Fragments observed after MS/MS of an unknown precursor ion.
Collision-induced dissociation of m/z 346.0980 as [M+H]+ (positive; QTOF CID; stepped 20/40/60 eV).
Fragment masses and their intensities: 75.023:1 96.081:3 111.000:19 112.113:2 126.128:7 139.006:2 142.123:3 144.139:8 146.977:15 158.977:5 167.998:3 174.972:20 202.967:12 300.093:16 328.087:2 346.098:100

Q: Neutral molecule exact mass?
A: 345.0898
Q: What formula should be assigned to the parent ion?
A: C16H22Cl2NO3+
Q: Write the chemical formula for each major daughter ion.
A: 300.093 C15H20Cl2NO+, 174.972 C7H5Cl2O+, 111.000 C6H4Cl+
Q: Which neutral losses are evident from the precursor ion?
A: CH2O2 (formic acid (or H2O + CO)) to 300.093
Q: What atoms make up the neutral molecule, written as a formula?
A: C16H21Cl2NO3
Q: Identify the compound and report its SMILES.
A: CCCC1(CO)CCN(C(C(=O)O)c2ccc(Cl)c(Cl)c2)C1
Q: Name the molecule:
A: 2-(3,4-dichlorophenyl)-2-[3-(hydroxymethyl)-3-propylpyrrolidin-1-yl]acetic acid
